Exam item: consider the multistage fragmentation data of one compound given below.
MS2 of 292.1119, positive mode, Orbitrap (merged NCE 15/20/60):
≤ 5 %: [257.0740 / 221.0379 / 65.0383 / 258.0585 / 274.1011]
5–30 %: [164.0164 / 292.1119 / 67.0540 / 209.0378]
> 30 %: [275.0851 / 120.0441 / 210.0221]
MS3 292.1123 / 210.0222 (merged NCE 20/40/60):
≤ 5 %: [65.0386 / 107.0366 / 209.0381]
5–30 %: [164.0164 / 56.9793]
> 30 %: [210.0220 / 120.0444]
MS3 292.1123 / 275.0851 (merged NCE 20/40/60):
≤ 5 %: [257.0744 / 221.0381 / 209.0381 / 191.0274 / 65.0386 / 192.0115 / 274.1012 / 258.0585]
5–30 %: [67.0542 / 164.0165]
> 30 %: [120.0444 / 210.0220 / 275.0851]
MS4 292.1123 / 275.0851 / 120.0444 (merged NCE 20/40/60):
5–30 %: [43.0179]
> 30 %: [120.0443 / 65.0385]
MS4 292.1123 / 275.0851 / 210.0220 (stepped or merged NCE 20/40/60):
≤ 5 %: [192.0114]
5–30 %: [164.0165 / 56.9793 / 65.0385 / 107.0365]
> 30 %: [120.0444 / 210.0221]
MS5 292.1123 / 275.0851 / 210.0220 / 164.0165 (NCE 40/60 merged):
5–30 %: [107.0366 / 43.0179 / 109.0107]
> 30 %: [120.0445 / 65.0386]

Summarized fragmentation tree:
C14H18N3O2S+, minus H3N gives C14H15N2O2S+
The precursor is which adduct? [M+H]+. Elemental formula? C14H17N3O2S. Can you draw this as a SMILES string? Cc1ccc(-c2nc(C(=O)NCC(N)C3CC3)cs2)o1.
